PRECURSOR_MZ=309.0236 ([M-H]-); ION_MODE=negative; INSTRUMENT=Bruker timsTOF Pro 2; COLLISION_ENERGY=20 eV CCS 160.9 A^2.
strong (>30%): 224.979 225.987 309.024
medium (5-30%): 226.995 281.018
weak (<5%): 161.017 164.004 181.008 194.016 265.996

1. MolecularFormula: C10H10N6O2S2
2. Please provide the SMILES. Cn1nnnc1SCC1=Nc2ccccc2S(=O)(=O)N1
